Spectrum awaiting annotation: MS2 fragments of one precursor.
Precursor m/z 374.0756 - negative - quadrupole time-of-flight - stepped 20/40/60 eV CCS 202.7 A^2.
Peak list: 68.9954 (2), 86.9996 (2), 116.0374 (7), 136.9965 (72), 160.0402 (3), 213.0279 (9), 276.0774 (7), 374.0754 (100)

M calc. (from [M-H]-): 374.0756 + 1.0073 = 375.0829 Da
Within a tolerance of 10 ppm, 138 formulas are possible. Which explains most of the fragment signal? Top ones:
C18H12F3N3O3 -0.5 ppm, 100%
C9H14F4N7O3P -0.8 ppm, 100%
C13H13ClF3N7O +1.7 ppm, 100%
Both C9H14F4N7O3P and C18H12F3N3O3 rationalize the MS/MS pattern to the same extent, and the correct formula is C18H12F3N3O3 (-0.5 ppm, RDBE 13).
Observed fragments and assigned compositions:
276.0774 C16H10N3O2-, loss of C2HF3O
213.0279 C9H4F3N2O-, loss of C9H7NO2
160.0402 C9H6NO2-, loss of C9H5F3N2O
136.9965 C3F3N2O-, loss of C15H11NO2
The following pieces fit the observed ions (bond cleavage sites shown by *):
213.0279 *c1ccc(-c2noc(C(F)(F)F)n2)cc1
160.0402 *C(=O)Nc1ccc2c(c1)CCO2
136.9965 *c1noc(C(F)(F)F)n1
Best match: c1c(NC(=O)c2ccc(-c3noc(C(F)(F)F)n3)cc2)ccc2c1CCO2 [C18H12F3N3O3]
